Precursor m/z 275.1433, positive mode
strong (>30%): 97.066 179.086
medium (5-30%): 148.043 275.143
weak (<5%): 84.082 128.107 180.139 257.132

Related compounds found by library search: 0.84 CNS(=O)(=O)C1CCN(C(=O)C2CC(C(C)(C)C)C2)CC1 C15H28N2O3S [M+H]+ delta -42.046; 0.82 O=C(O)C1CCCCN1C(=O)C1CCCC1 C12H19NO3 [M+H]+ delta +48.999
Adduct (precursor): [M+H]+
Calc. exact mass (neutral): 274.1351
Candidate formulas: C12H19F5O (+1.5 ppm), C12H22N2O3S (+3.3 ppm), C14H20F2O3 (-7.4 ppm); 18 CHNOPSFCl formulas within 10 ppm
Determine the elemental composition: C12H22N2O3S
For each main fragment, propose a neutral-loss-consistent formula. 179.086 C6H15N2O2S+; 148.043 C5H10NO2S+; 97.066 C6H9O+; 84.082 C5H10N+
Which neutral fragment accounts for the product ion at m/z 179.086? C6H8O
Identify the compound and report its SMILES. CNS(=O)(=O)C1CCN(C(=O)C2CC2(C)C)CC1
Which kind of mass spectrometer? Bruker timsTOF Pro 2
Energy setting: 20 eV
CCS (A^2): 160.8
